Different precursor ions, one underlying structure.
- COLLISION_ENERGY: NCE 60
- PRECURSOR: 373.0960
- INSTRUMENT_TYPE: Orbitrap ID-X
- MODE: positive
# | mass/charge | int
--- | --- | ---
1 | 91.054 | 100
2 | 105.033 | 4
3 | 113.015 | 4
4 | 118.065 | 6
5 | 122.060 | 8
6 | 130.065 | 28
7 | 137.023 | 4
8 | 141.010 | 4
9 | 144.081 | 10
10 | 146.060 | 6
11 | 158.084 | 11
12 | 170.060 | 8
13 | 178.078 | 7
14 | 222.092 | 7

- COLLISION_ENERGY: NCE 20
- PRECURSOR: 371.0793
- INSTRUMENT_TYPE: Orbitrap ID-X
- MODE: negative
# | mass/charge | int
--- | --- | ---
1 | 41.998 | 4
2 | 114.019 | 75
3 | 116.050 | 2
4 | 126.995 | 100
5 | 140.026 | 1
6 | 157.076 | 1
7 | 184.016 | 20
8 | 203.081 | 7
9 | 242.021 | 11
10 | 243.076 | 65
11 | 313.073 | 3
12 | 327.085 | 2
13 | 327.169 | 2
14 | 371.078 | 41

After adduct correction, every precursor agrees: 372.0887 from 373.0960 as [M+H]+, 372.0866 from 371.0793 as [M-H]-.
Composition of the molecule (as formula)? C19H17ClN2O4
Top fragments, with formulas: from the [M-H]- precursor, 243.076 C13H11N2O3-, 242.021 C10H9ClNO4-, 184.016 C8H7ClNO2-, 126.995 C6H4ClO-, 114.019 C4H4NO3-
What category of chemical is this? Amino acids, peptides, and analogues
Annotated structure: O=C(COc1ccc(Cl)cc1)NC(Cc1c[nH]c2ccccc12)C(=O)O
